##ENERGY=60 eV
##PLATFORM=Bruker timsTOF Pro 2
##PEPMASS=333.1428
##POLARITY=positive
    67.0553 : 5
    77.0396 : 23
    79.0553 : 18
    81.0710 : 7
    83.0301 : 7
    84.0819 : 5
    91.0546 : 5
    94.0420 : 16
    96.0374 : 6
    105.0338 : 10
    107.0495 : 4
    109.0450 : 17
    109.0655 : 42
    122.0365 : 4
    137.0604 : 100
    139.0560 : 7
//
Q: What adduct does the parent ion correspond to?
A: [M+H]+
Q: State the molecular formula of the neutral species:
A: C15H19F3N2O3
Q: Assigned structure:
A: COc1ccc(OC(F)F)c(CNC(=O)NC2CCCC2F)c1
Q: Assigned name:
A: 1-{[2-(difluoromethoxy)-5-methoxyphenyl]methyl}-3-[(1S,2R)-2-fluorocyclopentyl]urea
